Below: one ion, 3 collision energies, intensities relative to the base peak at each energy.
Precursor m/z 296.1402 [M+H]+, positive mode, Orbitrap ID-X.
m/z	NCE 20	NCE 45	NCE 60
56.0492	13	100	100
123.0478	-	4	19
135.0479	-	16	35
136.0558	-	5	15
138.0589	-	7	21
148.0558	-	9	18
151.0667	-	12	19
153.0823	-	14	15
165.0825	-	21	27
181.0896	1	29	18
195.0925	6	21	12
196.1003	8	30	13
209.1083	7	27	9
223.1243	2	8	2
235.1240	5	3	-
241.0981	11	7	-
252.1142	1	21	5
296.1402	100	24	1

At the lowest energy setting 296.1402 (C14H19FN3O3+) is the base peak; at the highest, 56.0492 (C3H6N+) is.
FRAGMENTS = 252.1142 C12H15FN3O2+; 241.0981 C11H14FN2O3+; 209.1083 C11H14FN2O+; 196.1003 C10H13FN2O+; 195.0925 C10H12FN2O+; 181.0896 C10H12FNO+; 165.0825 C9H10FN2+; 153.0823 C8H10FN2+
FORMULA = C14H18FN3O3
SMILES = NCC1CN(c2ccc(N3CCOCC3)c(F)c2)C(=O)O1
